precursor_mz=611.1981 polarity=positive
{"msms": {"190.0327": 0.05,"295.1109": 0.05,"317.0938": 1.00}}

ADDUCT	[2M+Na]+
FORMULA	C14H18N2O3S
PRECURSOR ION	C28H36N4NaO6S2+
INSTRUMENT	Bruker timsTOF Pro 2
COLLISION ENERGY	stepped 20/40/60 eV
CCS	243.0
